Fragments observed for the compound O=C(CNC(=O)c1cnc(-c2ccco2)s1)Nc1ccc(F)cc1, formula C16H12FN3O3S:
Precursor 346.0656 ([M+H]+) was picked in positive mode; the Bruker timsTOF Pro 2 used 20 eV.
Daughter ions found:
207.0231	100
346.0663	72	C16H13FN3O3S+
235.0180	20	C10H7N2O3S+
177.9964	16
CCS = 187.2
